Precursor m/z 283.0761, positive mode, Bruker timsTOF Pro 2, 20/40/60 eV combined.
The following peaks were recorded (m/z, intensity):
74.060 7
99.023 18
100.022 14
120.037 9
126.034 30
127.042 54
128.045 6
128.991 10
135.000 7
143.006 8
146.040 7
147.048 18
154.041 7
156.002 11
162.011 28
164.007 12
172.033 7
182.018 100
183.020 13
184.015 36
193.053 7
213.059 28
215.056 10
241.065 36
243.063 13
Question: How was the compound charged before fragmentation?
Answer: [M+H]+
Question: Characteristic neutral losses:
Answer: C2H2O (ketene) to 241.065
Question: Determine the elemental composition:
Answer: C12H12ClFN4O
Question: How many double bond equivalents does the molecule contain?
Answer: 8
Question: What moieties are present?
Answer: amide; benzene ring; aryl fluoride; aryl chloride
Question: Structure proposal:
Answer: CC(=O)N(C)Cc1cn(-c2ccc(Cl)cc2F)nn1
Question: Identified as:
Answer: N-{[1-(4-chloro-2-fluorophenyl)-1H-1,2,3-triazol-4-yl]methyl}-N-methylacetamide
